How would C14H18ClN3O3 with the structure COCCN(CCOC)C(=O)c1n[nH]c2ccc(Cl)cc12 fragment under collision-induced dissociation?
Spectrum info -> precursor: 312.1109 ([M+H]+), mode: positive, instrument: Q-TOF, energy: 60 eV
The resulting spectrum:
123.9954 100;
179.0012 62;
123.0001 27;
178.0175 24;
151.0061 23;
116.0373 19
CCS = 170.0
